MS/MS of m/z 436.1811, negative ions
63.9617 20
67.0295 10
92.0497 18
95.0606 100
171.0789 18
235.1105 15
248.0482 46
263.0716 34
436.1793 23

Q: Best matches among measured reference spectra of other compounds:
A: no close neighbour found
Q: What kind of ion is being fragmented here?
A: [M-H]-
Q: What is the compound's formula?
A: C23H27N5O2S
Q: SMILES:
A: CCCn1c(CCc2cccc(NS(=O)(=O)c3cnn(CC)c3)c2)nc2ccccc21
Q: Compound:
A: 1-ETHYL-N-{3-[2-(1-PROPYL-1H-1,3-BENZODIAZOL-2-YL)ETHYL]PHENYL}-1H-PYRAZOLE-4-SULFONAMIDE
Q: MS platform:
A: Orbitrap ID-X
Q: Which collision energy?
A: 45% (normalized)
